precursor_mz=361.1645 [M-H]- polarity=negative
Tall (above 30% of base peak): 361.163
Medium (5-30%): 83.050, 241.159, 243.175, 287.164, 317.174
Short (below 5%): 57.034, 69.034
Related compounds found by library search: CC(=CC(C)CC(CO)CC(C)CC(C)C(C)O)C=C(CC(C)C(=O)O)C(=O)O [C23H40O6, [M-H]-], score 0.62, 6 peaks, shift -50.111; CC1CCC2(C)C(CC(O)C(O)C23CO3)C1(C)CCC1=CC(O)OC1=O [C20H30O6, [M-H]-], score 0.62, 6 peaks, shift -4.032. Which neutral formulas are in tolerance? C9H28ClN8O3P (+2.0 ppm), C20H26O6 (-3.2 ppm), C24H26OS (+3.7 ppm), C15H30Cl2F2N2O (+4.0 ppm); 33 CHNOPSFCl formulas within 5 ppm. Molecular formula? C20H26O6. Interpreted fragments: 317.174 C19H25O4-; 287.164 C18H23O3-; 243.175 C17H23O-; 241.159 C17H21O-; 83.050 C5H7O-. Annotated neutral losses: CO2 (carbon dioxide) to 317.174. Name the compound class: Prenol lipids / Terpene lactones. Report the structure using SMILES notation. CC1CCC23COC(=O)C2=CC(O)CC3C1(C)CCC1=CC(=O)OC1O. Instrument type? Orbitrap ID-X. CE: merged NCE 20/45/60.
